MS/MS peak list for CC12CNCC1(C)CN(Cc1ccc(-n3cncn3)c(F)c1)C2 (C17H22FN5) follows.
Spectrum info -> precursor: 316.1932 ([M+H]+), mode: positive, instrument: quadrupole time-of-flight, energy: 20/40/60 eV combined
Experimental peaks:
316.1934 | 1.00; 176.0625 | 0.53; 149.0514 | 0.48; 122.0404 | 0.38;
102.0341 | 0.16; 96.0245 | 0.10; 95.0293 | 0.08; 271.1352 | 0.07;
314.1773 | 0.04; 96.0809 | 0.04; 75.0231 | 0.03; 77.0385 | 0.02
